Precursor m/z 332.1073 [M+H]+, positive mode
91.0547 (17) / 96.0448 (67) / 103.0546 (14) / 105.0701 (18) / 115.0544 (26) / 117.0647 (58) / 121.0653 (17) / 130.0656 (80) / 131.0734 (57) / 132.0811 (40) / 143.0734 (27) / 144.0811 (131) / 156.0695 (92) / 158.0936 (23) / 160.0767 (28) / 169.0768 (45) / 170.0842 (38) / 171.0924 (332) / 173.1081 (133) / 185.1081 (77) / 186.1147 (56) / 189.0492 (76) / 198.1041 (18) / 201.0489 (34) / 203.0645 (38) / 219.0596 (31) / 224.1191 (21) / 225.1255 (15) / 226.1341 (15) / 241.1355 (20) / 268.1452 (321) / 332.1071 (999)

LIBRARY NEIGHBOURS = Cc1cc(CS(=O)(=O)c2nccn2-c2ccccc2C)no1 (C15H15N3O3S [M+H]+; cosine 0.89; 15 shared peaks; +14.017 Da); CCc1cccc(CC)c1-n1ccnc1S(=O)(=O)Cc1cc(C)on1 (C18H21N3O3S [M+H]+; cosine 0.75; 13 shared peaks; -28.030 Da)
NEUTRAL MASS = 331.0991
CANDIDATE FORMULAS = C14H22NO4PS (-2.1 ppm), C16H17N3O3S (+2.9 ppm), C12H17N3O8 (-4.7 ppm), C16H20ClF2NS (+8.2 ppm), C10H22ClN3O5S (+9.5 ppm); 66 CHNOPSFCl formulas within 10 ppm
FORMULA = C16H17N3O3S
GROUPS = sulfone, benzene ring, imidazole
SMILES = Cc1cc(CS(=O)(=O)c2nccn2-c2cccc(C)c2C)no1
INSTRUMENT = Bruker timsTOF Pro 2
COLLISION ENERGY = stepped 20/40/60 eV
CCS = 171.3
